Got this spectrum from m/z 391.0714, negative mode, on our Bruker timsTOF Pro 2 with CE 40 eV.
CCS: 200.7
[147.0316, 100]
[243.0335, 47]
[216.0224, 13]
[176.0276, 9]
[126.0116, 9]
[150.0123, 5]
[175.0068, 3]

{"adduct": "[M-H]-", "neutral_mass": "392.0789", "formula": "C19H13ClN6O2", "fragments": "243.0335 C13H8ClN2O-; 175.0068 C9H4ClN2-; 147.0316 C6H3N4O-", "groups": "amide; nitrile; benzene ring; furan; pyrazole; aryl chloride", "smiles": "Cc1n[nH]c(NC(=O)c2cc(-c3ccco3)n(-c3cccc(Cl)c3)n2)c1C#N"}
